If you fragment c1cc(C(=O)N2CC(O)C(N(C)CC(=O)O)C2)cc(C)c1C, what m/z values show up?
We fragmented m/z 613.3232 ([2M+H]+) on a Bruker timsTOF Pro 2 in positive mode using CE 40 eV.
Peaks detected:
129.1019 5
133.0651 72
157.0984 6
261.1598 4
307.1655 100
CCS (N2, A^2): 240.8
